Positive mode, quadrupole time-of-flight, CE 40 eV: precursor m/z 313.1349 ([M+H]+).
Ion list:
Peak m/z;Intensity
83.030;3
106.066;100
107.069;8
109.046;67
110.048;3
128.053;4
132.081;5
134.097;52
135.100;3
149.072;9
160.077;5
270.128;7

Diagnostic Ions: 109.046 = fluorobenzyl
Formula: C18H17FN2O2
Rdbe: 11
Groups: amide; benzene ring; aryl fluoride
Name: 1-[2-(2-fluorophenyl)acetyl]-1,2,3,4-tetrahydroquinoline-5-carboxamide
Smiles: NC(=O)c1cccc2c1CCCN2C(=O)Cc1ccccc1F
